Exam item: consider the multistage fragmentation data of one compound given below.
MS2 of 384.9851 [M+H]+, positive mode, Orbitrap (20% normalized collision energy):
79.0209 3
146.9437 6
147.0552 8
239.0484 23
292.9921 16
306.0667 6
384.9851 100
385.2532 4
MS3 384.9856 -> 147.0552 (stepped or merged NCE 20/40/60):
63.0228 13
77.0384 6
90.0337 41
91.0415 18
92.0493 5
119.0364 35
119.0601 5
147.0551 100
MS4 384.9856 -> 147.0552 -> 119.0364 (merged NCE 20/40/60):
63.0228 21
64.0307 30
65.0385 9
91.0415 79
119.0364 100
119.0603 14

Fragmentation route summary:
C14H14BrN2O4S+ -(C6H7BrO3S)-> C8H7N2O+ -(CH2N)-> C7H5NO+
Predicted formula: C14H13BrN2O4S. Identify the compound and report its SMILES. O=C(Nc1cccc(N2CCCS2(=O)=O)c1)c1ccc(Br)o1.
